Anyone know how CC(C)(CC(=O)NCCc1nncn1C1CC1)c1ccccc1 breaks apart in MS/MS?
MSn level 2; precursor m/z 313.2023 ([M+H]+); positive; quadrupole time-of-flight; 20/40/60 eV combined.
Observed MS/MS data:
84.0569   3 (C3H6N3+)
91.0553   16
111.0674   2 (C4H7N4+)
119.0864   16 (C9H11+)
124.0878   18 (C6H10N3+)
136.0879   28 (C7H10N3+)
153.1145   100 (C7H13N4+)
295.1928   5 (C18H23N4+)
313.2028   57 (C18H25N4O+)
